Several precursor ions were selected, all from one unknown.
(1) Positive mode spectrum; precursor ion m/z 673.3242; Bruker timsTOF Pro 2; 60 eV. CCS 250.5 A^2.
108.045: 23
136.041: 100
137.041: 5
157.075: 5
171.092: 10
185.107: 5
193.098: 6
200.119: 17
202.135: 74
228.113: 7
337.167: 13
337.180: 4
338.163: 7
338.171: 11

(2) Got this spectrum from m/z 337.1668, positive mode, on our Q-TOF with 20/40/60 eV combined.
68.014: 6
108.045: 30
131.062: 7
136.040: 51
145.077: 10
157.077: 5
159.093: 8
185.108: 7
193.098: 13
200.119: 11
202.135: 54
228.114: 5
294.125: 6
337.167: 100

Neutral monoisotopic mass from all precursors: 336.1585 from 673.3242 as [2M+H]+; 336.1595 from 337.1668 as [M+H]+.
formula: C19H20N4O2
fragments: from the [M+H]+ precursor, 202.135 C12H16N3+; 200.119 C12H14N3+; 193.098 C10H13N2O2+; 136.040 C7H6NO2+; 108.045 C6H6NO+
smiles: N#Cc1ccccc1N1CCCN(C(=O)c2conc2C2CC2)CC1
